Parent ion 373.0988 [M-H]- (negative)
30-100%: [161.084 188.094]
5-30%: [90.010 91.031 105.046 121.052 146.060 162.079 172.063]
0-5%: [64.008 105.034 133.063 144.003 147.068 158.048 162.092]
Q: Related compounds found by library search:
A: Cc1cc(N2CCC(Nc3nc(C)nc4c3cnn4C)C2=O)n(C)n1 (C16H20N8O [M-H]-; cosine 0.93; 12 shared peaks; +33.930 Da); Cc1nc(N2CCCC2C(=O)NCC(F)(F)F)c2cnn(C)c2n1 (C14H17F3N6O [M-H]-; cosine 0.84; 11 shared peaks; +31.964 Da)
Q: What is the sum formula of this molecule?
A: C17H16ClFN6O
Q: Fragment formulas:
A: 188.094 C9H10N5-, 172.063 C8H6N5-, 162.079 C7H8N5-, 161.084 C8H9N4-, 158.048 C7H4N5-, 146.060 C9H8NO-
Q: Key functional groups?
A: lactam, benzene ring, pyrazole, pyrimidine, aryl fluoride, aryl chloride
Q: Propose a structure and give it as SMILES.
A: Cc1nc(NC2CCN(c3ccc(F)c(Cl)c3)C2=O)c2cnn(C)c2n1
Q: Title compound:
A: 1-(3-chloro-4-fluorophenyl)-3-({1,6-dimethyl-1H-pyrazolo[3,4-d]pyrimidin-4-yl}amino)pyrrolidin-2-one
Q: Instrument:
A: Bruker timsTOF Pro 2
Q: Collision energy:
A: 60 eV
Q: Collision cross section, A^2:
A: 192.8
